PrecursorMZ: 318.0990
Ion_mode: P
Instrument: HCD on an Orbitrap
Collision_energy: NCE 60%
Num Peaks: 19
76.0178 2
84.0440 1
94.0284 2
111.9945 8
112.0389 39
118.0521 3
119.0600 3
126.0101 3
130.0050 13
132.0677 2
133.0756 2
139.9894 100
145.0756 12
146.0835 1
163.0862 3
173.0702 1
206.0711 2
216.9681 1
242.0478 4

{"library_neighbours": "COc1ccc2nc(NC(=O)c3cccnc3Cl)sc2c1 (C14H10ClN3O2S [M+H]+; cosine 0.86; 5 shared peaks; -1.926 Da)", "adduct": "[M+H]+", "candidate_formulas": "C9H21ClFN5S2 (+2.0 ppm), C14H15ClF3N3 (+3.4 ppm), C9H15N7O4S (+3.5 ppm), C15H16N3O3P (-3.8 ppm), C16H16ClN3O2 (-4.4 ppm); 28 CHNOPSFCl formulas within 5 ppm", "formula": "C16H16ClN3O2", "fragments": "242.0478 C13H9ClN3+; 145.0756 C9H9N2+; 139.9894 C6H3ClNO+; 111.9945 C5H3ClN+", "smiles": "C1CN(c2ccccc2NC(=O)c2cccnc2Cl)CCO1"}
